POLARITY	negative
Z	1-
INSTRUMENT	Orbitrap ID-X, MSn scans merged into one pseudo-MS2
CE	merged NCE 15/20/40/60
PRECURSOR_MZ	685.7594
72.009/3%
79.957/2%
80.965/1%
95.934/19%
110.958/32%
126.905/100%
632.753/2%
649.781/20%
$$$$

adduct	[M+Cl]-
formula	C15H12I3NO4
fragments	649.781 C15H11I3NO4-; 126.905 I-
np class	Amino acids and Peptides; Small peptides; Aminoacids
name	liothyronine
smiles	NC(Cc1cc(I)c(Oc2ccc(O)c(I)c2)c(I)c1)C(=O)O
main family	Hominidae
